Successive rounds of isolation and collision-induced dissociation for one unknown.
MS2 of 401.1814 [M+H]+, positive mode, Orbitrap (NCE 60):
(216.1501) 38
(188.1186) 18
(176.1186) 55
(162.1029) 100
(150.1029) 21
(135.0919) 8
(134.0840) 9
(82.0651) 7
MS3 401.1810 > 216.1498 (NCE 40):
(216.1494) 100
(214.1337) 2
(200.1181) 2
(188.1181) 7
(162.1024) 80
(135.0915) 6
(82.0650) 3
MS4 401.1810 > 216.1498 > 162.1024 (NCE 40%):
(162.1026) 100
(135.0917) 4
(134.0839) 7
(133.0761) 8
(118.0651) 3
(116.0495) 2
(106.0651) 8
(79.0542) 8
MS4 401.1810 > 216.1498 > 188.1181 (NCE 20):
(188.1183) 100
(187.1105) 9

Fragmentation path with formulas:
C21H26FN4OS+ -(C8H8FNOS)-> C13H18N3+ -(C4H6)-> C9H12N3+
C21H26FN4OS+ -(C8H8FNOS)-> C13H18N3+ -(C2H4)-> C11H14N3+
Candidate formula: C21H25FN4OS
Any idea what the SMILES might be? c1(SCC(=O)NC2CCN(c3cc4c(nn3)CCCC4)CC2)ccc(F)cc1
